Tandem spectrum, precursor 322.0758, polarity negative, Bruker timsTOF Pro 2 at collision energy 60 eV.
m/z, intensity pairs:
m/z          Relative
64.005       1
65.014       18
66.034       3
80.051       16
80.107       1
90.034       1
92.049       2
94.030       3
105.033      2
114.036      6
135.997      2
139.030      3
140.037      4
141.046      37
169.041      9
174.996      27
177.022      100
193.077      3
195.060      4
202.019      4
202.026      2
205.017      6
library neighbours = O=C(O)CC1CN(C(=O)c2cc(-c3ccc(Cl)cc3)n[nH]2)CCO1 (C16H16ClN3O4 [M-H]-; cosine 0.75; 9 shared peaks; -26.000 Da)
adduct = [M-H]-
formula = C15H15ClFN3O2
groups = amide, alcohol, benzene ring, pyrrolidine, pyrazole, aryl chloride
name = [(2S,4S)-1-[5-(2-chlorophenyl)-1H-pyrazole-3-carbonyl]-4-fluoropyrrolidin-2-yl]methanol
smiles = O=C(c1cc(-c2ccccc2Cl)[nH]n1)N1CC(F)CC1CO
